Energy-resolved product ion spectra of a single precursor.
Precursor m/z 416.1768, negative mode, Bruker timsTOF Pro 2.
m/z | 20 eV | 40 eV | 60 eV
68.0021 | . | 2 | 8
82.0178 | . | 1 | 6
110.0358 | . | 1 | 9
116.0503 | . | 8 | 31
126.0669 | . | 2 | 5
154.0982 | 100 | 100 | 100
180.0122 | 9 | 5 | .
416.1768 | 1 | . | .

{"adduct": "[M-H]-", "formula": "C20H27N5O3S", "smiles": "CCN(CC)Cc1nc(C2(NS(=O)(=O)c3cc(C#N)ccc3C)CCCC2)no1"}
